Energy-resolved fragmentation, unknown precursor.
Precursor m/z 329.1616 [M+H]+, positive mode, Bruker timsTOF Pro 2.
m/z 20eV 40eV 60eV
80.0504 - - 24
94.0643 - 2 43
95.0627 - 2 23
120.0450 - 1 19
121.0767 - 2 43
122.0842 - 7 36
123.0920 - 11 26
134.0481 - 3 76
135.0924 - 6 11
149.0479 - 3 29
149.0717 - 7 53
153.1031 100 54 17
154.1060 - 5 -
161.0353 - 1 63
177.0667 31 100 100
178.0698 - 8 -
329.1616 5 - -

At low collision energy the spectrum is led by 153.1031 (C8H13N2O+); at high energy, 177.0667 (C9H9N2O2+) takes over.
fragments	177.0667 C9H9N2O2+, 161.0353 C8H5N2O2+, 153.1031 C8H13N2O+, 149.0717 C8H9N2O+, 135.0924 C8H11N2+, 134.0481 C7H6N2O+, 123.0920 C7H11N2+, 122.0842 C7H10N2+
formula	C17H20N4O3
smiles	Cn1nccc1C1OCCC1CNc1cccc2c1oc(=O)n2C
